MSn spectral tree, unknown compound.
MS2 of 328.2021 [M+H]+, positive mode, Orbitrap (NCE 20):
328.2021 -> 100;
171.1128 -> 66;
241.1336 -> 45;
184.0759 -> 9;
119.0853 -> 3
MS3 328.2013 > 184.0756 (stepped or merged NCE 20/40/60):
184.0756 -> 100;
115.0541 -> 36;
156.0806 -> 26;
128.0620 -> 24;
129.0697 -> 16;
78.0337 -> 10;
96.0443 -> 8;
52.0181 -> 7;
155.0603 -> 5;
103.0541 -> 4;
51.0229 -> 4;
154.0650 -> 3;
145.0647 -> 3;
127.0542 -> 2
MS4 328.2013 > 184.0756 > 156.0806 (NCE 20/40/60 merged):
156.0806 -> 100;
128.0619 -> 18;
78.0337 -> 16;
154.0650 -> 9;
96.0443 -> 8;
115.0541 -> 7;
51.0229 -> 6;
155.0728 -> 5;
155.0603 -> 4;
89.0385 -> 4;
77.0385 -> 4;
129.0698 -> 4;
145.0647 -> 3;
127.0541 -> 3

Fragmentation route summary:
C19H26N3O2+ -(C7H16N2O)-> C12H10NO+ -(CO)-> C11H10N+
Formula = C19H25N3O2
Smiles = Cn1cc(-c2ccccc2)cc1C(=O)NCCCN1CCOCC1
Name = 1-METHYL-N-[3-(MORPHOLIN-4-YL)PROPYL]-4-PHENYL-1H-PYRROLE-2-CARBOXAMIDE
